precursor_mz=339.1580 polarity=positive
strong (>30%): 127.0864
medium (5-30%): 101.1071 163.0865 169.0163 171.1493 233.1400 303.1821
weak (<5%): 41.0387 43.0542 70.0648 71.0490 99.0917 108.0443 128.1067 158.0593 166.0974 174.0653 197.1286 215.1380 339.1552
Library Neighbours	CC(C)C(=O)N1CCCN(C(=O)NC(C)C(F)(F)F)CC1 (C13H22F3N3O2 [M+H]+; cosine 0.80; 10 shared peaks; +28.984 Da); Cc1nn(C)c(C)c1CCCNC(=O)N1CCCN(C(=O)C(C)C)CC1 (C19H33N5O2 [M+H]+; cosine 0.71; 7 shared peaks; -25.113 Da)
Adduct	[M+H]+
Formula	C16H23ClN4O2
Precursor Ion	C16H24ClN4O2+
Fragments	233.1400 C12H17N4O+; 169.0163 C7H6ClN2O+; 163.0865 C9H11N2O+; 127.0864 C6H11N2O+; 101.1071 C5H13N2+
Smiles	Cc1c(Cl)cncc1NC(=O)N1CCCN(C(=O)C(C)C)CC1
Instrument	Orbitrap ID-X
Collision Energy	NCE 30%
